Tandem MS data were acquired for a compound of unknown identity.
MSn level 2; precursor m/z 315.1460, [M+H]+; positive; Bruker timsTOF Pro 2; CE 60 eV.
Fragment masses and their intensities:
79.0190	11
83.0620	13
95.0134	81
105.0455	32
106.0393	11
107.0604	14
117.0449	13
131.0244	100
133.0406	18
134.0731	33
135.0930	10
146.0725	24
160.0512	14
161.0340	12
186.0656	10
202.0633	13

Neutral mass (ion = [M+H]+): 315.1460 - 1.0073 = 314.1387 Da.
How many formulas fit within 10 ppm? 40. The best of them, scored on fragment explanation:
C9H18N10OS +0.5 ppm, 92%
C16H18N4O3 +2.7 ppm, 100%
C10H19N8O2P +5.9 ppm, 94%
C9H15FN10O2 +7.6 ppm, 100%
C11H16F2N8O -8.9 ppm, 94%
Rather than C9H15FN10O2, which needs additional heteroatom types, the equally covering C16H18N4O3 is selected (+2.7 ppm, RDBE 10).
Interpretation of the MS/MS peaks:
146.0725 C8H8N3+, loss of C8H11NO3
134.0731 C7H8N3+, loss of C9H11NO3
133.0406 C7H5N2O+, loss of C9H14N2O2
131.0244 C7H3N2O+, loss of C9H16N2O2
105.0455 C6H5N2+, loss of C10H14N2O3
Assigned: 2-(furan-2-yl)-5-[4-(2-methylpropanoyl)piperazin-1-yl]-1,3-oxazole-4-carbonitrile / C16H18N4O3 / C(=O)(C(C)C)N1CCN(c2oc(-c3ccco3)nc2C#N)CC1
